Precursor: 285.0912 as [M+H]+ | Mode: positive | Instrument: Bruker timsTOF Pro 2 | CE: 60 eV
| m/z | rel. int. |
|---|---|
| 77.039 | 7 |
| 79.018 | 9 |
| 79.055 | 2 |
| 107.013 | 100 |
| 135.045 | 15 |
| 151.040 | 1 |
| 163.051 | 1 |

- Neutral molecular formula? C12H16N2O4S
- Putative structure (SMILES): NC1CCN(S(=O)(=O)c2ccc3c(c2)OCCO3)C1
- Name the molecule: (3R)-1-(2,3-dihydro-1,4-benzodioxine-6-sulfonyl)pyrrolidin-3-amine
